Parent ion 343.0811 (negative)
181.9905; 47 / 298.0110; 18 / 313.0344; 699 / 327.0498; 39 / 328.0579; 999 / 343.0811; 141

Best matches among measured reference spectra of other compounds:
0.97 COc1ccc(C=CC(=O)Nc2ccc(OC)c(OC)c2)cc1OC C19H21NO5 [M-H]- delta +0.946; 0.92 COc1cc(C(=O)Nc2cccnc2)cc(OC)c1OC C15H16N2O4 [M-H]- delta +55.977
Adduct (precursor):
[M-H]-
Which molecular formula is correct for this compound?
C18H16O7
Label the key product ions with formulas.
328.0579 C17H12O7-; 327.0498 C17H11O7-; 313.0344 C16H9O7-
Based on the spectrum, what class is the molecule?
Phenylpropanoids and polyketides > Flavonoids > O-methylated flavonoids
Propose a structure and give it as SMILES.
COc1ccc(-c2cc(=O)c3c(O)c(OC)c(O)cc3o2)cc1OC
Identify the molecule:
Eupatilin
Which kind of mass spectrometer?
Orbitrap ID-X
CE:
30% (normalized)
